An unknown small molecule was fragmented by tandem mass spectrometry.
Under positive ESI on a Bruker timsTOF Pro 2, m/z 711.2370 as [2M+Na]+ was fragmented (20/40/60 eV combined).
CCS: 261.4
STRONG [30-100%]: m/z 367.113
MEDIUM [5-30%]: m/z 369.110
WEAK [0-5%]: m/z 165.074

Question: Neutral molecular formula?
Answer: C15H24N2O3S2
Question: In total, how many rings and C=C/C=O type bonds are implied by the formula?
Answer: 5
Question: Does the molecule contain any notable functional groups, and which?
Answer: amide, sulfonamide, thiophene
Question: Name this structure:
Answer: N-({4H,5H,6H,7H,8H-cyclohepta[b]thiophen-2-yl}methyl)-2-methanesulfonamido-2-methylpropanamide
Question: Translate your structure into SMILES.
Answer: CC(C)(NS(C)(=O)=O)C(=O)NCc1cc2c(s1)CCCCC2
